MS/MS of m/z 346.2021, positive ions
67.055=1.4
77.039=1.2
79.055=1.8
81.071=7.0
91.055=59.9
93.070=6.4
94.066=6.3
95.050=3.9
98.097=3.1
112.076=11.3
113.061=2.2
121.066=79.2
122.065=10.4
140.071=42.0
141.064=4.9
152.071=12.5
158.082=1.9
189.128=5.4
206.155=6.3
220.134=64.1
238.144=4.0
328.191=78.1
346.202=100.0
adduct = [M+H]+
neutral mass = 345.1940
formula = C20H27NO4
precursor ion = C20H28NO4+
neutral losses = H2O (water) to 328.191
groups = carboxylic acid, amide, methoxy, benzene ring
smiles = COc1ccccc1C1(CNC(=O)C2CCC(C(=O)O)C2)CCCC1
instrument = Bruker timsTOF Pro 2
collision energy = stepped 20/40/60 eV
ccs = 183.7
